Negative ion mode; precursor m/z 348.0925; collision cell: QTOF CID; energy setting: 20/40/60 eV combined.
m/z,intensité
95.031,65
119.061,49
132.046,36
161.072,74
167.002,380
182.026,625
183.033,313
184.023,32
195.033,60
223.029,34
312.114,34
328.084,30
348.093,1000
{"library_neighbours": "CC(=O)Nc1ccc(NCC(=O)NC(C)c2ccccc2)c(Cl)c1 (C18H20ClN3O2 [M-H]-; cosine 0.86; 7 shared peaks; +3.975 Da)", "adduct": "[M-H]-", "candidate_formulas": "C10H17ClFN9S (-0.7 ppm), C11H25Cl2N3O3S (+1.2 ppm), C17H17ClFN3O2 (+1.3 ppm), C11H24FNO6S2 (-9.0 ppm); 83 CHNOPSFCl formulas within 10 ppm", "formula": "C17H17ClFN3O2", "precursor_ion": "C17H16ClFN3O2-", "neutral_losses": "ClH (hydrogen chloride) to 312.114", "rdbe": "10", "smiles": "C(NC(=O)CNc1ccc(NC(C)=O)cc1Cl)c1ccccc1F"}
